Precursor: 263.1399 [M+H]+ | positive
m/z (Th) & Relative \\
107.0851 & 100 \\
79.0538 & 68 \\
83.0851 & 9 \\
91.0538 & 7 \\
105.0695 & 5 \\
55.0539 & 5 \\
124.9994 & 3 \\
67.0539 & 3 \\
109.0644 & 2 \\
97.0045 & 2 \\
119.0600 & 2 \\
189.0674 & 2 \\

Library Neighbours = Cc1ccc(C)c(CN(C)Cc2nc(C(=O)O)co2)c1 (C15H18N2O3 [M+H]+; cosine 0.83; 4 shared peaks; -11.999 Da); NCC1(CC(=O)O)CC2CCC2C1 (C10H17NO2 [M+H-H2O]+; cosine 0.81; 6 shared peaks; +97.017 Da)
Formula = C12H23O4P
Fragments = 107.0851 C8H11+; 83.0851 C6H11+; 79.0538 C6H7+
Smiles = CCOP(=O)(CC(=O)C1CCCCC1)OCC
Instrument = Orbitrap ID-X
Collision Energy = NCE 60%
